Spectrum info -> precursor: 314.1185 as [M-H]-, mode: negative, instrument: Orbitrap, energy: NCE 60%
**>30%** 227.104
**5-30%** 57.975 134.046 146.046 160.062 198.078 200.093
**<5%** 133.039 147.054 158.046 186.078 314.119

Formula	C14H17N7S
Smiles	CCc1nnc(C2CCN(c3ncnc4nc[nH]c34)CC2)s1
